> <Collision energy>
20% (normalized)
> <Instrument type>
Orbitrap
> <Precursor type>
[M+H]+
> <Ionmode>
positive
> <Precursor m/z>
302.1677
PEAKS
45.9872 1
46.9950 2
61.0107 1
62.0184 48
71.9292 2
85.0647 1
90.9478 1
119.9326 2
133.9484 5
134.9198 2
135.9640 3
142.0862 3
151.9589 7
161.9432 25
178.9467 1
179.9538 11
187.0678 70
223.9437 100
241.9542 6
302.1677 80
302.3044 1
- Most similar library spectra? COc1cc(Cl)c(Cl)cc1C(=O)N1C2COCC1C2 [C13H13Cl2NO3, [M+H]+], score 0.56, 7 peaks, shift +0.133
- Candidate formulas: C14H21F2N3O2 (+0.8 ppm), C9H19N9O3 (-2.2 ppm), C11H22F3N3O3 (-3.0 ppm), C9H22ClF2N7 (+3.6 ppm), C12H26F2NO3P (-4.7 ppm); 11 CHNOPSFCl formulas within 5 ppm
- Neutral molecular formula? C14H21F2N3O2
- Give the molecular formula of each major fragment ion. 187.0678 C8H9F2N2O+; 142.0862 C7H12NO2+
- Connectivity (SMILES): Cc1nn(CC(F)F)c(C)c1C(=O)N(C)C1CCCOC1
